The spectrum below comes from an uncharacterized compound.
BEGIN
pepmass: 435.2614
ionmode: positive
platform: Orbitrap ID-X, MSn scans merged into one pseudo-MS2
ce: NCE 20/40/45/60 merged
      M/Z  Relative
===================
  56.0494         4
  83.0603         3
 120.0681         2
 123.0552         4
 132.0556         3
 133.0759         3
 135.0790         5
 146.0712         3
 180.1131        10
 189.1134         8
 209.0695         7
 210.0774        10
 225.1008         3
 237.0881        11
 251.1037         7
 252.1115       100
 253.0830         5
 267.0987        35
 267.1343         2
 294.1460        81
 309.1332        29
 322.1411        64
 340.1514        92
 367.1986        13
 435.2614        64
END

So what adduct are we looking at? [M+H]+. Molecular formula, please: C23H30N8O. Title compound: Ribociclib. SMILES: C1CN(c2ccc(Nc3ncc4cc(C(=O)N(C)C)n(C5CCCC5)c4n3)nc2)CCN1.
